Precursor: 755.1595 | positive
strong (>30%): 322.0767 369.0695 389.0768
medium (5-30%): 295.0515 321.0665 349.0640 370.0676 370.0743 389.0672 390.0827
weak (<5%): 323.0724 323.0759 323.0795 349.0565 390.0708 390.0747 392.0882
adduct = [2M+Na]+
neutral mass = 366.0850
formula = C17H16F2N2O3S
smiles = Cc1ccc(NC(=O)c2ccccc2SCC(N)=O)cc1OC(F)F
instrument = Bruker timsTOF Pro 2
collision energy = 60 eV
ccs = 255.1
